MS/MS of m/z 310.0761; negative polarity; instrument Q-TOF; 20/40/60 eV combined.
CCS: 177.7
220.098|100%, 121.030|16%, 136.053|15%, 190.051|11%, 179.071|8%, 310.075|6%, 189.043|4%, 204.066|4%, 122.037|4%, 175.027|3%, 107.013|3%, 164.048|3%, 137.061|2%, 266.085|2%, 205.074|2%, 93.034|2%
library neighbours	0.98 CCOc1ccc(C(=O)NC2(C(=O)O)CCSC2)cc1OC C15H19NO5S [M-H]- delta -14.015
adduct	[M-H]-
candidate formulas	C13H15FN3O3P (-0.4 ppm), C14H17NO5S (+2.0 ppm), C13H20Cl2FNO2 (-6.9 ppm); 52 CHNOPSFCl formulas within 10 ppm
formula	C14H17NO5S
fragments	220.098 C12H14NO3-, 204.066 C11H10NO3-, 190.051 C10H8NO3-, 189.043 C10H7NO3-, 175.027 C9H5NO3-, 136.053 C8H8O2-, 122.037 C7H6O2-, 121.030 C7H5O2-
smiles	COc1ccc(C(=O)NC2(C(=O)O)CCSC2)cc1OC
name	3-(3,4-dimethoxybenzamido)thiolane-3-carboxylic acid
